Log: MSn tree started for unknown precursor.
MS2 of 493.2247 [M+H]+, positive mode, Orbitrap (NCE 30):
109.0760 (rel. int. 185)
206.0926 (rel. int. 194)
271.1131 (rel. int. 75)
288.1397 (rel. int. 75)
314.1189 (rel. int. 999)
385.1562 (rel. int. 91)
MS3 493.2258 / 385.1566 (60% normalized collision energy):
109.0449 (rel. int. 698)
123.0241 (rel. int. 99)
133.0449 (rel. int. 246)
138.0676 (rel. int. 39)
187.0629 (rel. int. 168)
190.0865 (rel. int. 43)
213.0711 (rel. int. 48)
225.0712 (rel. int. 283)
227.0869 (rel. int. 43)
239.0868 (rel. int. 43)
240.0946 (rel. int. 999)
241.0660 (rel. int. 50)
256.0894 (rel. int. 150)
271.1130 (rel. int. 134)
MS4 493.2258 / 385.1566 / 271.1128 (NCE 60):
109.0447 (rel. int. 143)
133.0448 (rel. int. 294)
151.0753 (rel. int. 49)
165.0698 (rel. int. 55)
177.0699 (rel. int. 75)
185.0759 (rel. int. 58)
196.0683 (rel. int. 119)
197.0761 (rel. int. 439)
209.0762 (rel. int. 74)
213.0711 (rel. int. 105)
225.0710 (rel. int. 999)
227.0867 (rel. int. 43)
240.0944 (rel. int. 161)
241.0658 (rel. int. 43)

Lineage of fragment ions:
C27H30FN4O4+, minus C6H8N2 gives C21H22FN2O4+, minus C4H6N2O2 gives C17H16FO2+
Q: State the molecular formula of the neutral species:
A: C27H29FN4O4
Q: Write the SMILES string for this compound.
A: C(=O)(NCc1ccccn1)C(C)NC(=O)N1CCc2cc(OC)c(OC)cc2C1c1ccc(F)cc1
